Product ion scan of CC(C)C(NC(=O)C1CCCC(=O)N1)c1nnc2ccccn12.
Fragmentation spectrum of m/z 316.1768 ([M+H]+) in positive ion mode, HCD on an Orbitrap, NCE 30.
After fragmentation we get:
[
72.080 = 5.3
98.060 = 3.7
120.055 = 27.2
163.123 = 5.9
174.103 = 100.0
186.103 = 5.0
187.087 = 7.5
191.129 = 22.6
204.113 = 9.8
299.140 = 2.8
]
